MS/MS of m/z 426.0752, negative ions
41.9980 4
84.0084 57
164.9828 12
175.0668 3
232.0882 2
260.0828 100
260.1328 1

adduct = [M-H]-
candidate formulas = C21H18FN3O2S2 (+0.1 ppm), C23H22ClNOS2 (-1.5 ppm), C11H19FN7O6PS (-3.4 ppm); 131 CHNOPSFCl formulas within 5 ppm
formula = C21H18FN3O2S2
fragments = 84.0084 C3H2NO2-; 41.9980 CNO-
smiles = Cn1nc(-c2ccc(F)cc2)cc1C(=O)NCC(O)c1ccc(-c2cccs2)s1
instrument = Orbitrap ID-X
collision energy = NCE 30
